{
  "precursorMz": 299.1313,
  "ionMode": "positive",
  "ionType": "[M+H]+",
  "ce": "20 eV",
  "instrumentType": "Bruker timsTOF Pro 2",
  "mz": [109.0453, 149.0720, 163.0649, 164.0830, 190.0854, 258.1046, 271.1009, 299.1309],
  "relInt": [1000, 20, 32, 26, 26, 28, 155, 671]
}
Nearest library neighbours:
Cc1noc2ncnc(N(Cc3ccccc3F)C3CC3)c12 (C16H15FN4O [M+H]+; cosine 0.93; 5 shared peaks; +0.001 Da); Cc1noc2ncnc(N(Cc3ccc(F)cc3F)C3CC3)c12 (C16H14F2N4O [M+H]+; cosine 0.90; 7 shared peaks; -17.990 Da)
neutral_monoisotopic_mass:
298.1230
From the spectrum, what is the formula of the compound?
C16H15FN4O
Do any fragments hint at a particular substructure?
109.0453 = fluorobenzyl
Substructures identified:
benzene ring, pyrimidine, aryl fluoride
Best-matching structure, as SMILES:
Cc1noc2ncnc(N(Cc3ccc(F)cc3)C3CC3)c12
